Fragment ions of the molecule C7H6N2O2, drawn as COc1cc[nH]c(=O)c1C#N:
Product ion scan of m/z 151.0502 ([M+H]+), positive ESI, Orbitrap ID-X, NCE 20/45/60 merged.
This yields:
151.0501[100]; 124.0391[12]; 94.0284[4]; 82.0284[16]; 70.0284[14]; 66.0335[4]; 64.0179[7]; 55.0176[6]
